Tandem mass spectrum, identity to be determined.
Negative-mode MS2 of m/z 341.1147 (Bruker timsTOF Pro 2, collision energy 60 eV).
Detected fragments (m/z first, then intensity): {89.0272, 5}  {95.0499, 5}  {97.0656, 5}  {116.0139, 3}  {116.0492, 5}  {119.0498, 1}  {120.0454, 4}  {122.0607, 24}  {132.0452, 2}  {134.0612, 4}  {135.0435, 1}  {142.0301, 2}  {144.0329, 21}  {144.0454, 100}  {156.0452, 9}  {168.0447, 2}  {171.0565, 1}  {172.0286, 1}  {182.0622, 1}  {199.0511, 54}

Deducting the [M-H]- adduct from the precursor gives 341.1147 + 1.0073 = 342.1220 Da.
Taking C18H18N2O5 from the 77 candidates at 10 ppm (+1.2 ppm error, RDBE 11).
So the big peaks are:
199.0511 C11H7N2O2-, loss of C7H10O3
156.0452 C10H6NO-, loss of C8H11NO4
144.0454 C9H6NO-, loss of C9H11NO4
134.0612 C8H8NO-, loss of C10H9NO4
122.0607 C7H8NO-, loss of C11H9NO4
116.0492 C8H6N-, loss of C10H11NO5
89.0272 C6H3N-, loss of C12H14NO5
Pieces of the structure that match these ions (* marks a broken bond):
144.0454 *NC(*)c1ccc2c(c1)CCO2
122.0607 *c1noc2c1CCCC2
ID: O=C(NC(C(=O)O)c1ccc2c(c1)CCO2)c1noc2c1CCCC2  FORMULA: C18H18N2O5
